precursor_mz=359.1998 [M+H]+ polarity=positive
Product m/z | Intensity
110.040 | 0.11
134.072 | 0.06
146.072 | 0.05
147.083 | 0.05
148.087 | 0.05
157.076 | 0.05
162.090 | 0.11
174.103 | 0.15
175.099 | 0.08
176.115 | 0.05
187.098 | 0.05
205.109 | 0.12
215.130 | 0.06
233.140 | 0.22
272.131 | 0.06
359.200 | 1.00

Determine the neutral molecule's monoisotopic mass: 358.1917. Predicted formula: C18H23FN6O. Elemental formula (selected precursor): C18H24FN6O+. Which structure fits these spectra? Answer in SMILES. CNC(=O)c1nc(C)c(C)c(N2CCC(NCc3ncccc3F)C2)n1. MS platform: Bruker timsTOF Pro 2. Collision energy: 20/40/60 eV combined. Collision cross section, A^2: 184.8.
